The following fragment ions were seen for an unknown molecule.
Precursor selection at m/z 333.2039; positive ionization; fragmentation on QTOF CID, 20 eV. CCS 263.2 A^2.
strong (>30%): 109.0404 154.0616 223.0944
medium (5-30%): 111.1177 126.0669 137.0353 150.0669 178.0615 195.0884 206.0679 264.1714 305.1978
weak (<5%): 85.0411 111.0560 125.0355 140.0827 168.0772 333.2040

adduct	[M+H]+
precursor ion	C16H25N6O2+
fragments	223.0944 C8H11N6O2+; 206.0679 C8H8N5O2+; 150.0669 C7H8N3O+; 126.0669 C5H8N3O+; 109.0404 C5H5N2O+
formula	C16H24N6O2
groups	amide, long alkyl chain
smiles	Cc1nnc(Cn2nnc(C(=O)NC3CCCCCCC3)c2C)o1
